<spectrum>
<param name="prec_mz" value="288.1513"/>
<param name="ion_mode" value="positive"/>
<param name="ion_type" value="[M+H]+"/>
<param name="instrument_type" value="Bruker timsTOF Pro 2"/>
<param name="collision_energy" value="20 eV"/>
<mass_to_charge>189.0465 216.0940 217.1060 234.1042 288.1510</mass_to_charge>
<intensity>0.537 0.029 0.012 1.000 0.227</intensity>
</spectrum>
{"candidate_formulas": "C16H18FN3O (+2.2 ppm), C19H17N3 (+6.2 ppm), C9H15F2N9 (+7.6 ppm); 17 CHNOPSFCl formulas within 10 ppm", "formula": "C16H18FN3O", "fragments": "234.1042 C12H13FN3O+, 189.0465 C10H6FN2O+", "rdbe": "9", "name": "N-cyclobutyl-N-ethyl-1-(3-fluorophenyl)-1H-pyrazole-3-carboxamide", "smiles": "CCN(C(=O)c1ccn(-c2cccc(F)c2)n1)C1CCC1"}
